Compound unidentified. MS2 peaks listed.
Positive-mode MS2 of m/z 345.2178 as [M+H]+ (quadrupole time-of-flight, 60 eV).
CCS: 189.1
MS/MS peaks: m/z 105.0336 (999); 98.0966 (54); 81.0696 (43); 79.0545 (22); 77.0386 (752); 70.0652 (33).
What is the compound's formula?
C20H28N2O3
Q: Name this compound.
1-benzoyl-N-[1-(1-methoxycyclobutyl)ethyl]piperidine-4-carboxamide
Top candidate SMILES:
COC1(C(C)NC(=O)C2CCN(C(=O)c3ccccc3)CC2)CCC1
